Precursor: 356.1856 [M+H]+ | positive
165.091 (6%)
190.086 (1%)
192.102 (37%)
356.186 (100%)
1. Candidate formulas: C21H25NO4 (-0.1 ppm), C19H27F2NOS (+0.5 ppm), C13H27ClFN5O3 (-0.9 ppm), C16H28F3NO2S (-2.7 ppm), C14H22FN7O3 (+4.2 ppm); 22 CHNOPSFCl formulas within 5 ppm
2. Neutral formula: C21H25NO4
3. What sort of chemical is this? Protoberberine alkaloids and derivatives
4. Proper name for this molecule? Rotundine
5. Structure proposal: COc1cc2c(cc1OC)C1Cc3ccc(OC)c(OC)c3CN1CC2
6. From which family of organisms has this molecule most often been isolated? Papaveraceae
7. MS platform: Orbitrap ID-X
8. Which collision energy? NCE 20
